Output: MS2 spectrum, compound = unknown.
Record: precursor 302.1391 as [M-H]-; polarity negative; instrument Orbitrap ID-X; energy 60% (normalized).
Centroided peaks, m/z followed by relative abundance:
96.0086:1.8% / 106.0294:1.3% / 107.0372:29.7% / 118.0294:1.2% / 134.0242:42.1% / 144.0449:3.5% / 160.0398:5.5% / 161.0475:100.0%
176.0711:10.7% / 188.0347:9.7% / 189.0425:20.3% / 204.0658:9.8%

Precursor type [M-H]-; M(neutral) = 302.1391 + 1.0073 = 303.1464 Da.
We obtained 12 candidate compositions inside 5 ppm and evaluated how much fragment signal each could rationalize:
C11H22N5O3P +1.2 ppm, 88%
C17H21NO4 -2.2 ppm, 100%
C10H18FN7O3 +2.8 ppm, 92%
The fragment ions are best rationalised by C17H21NO4 (delta -2.2 ppm, RDBE 8).
The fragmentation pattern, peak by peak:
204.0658 C11H10NO3-, loss of C6H10O
189.0425 C10H7NO3-, loss of C7H13O
188.0347 C10H6NO3-, loss of C7H14O
176.0711 C10H10NO2-, loss of C7H10O2
161.0475 C9H7NO2-, loss of C8H13O2
160.0398 C9H6NO2-, loss of C8H14O2
144.0449 C9H6NO-, loss of C8H14O3
134.0242 C7H4NO2-, loss of C10H16O2
107.0372 C6H5NO-, loss of C11H15O3
Here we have N-(4-methoxyphenyl)-2-oxo-1-oxaspiro[4.5]decane-4-carboxamide, C17H21NO4, whose SMILES is c1cc(OC)ccc1NC(=O)C1CC(=O)OC12CCCCC2.
